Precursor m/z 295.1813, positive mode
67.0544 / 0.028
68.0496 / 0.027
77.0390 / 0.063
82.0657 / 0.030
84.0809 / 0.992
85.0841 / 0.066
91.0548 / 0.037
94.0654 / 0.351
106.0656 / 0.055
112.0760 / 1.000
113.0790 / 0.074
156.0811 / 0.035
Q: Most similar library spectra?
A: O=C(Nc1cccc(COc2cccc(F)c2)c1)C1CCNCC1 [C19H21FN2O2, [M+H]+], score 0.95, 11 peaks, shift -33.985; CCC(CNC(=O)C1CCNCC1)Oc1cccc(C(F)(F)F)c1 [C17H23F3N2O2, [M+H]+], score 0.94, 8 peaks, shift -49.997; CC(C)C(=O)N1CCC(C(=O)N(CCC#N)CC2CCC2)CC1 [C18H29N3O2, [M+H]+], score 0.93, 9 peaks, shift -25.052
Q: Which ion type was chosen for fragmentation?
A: [M+H]+
Q: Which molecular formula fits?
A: C19H22N2O
Q: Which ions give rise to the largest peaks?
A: 112.0760 C6H10NO+; 106.0656 C7H8N+; 94.0654 C6H8N+; 84.0809 C5H10N+; 77.0390 C6H5+
Q: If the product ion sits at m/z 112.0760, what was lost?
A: C13H13N
Q: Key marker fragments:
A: 91.0548 = benzyl/tropylium, 84.0809 = tetrahydropyridinium (piperidine type), 77.0390 = phenyl
Q: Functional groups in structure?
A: amide, secondary amine, benzene ring, piperidine
Q: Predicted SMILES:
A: O=C(Nc1ccccc1Cc1ccccc1)C1CCNCC1
Q: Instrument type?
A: Bruker timsTOF Pro 2
Q: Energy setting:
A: 40 eV
Q: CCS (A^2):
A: 172.1
